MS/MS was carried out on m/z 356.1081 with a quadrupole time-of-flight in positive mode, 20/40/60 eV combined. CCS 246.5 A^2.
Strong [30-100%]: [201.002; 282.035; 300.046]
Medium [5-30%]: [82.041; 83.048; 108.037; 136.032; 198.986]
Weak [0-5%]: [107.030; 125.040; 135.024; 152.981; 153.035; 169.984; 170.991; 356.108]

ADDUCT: [M+H]+
CANDIDATE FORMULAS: C15H18FN3O4S (+1.7 ppm), C10H13F4N7O3 (-2.2 ppm), C12H20Cl2FN5O2 (+8.5 ppm), C12H14FN7O5 (-9.1 ppm); 95 CHNOPSFCl formulas within 10 ppm
FORMULA: C15H18FN3O4S
FRAGMENTS: 300.046 C11H11FN3O4S+; 282.035 C11H9FN3O3S+; 201.002 C8H6FO3S+; 198.986 C8H4FO3S+; 108.037 C7H5F+
RDBE: 8
SMILES: S(=O)(=O)(Nc1cnn(C(C)(C)C)c1)c1cc(C(=O)O)cc(F)c1C
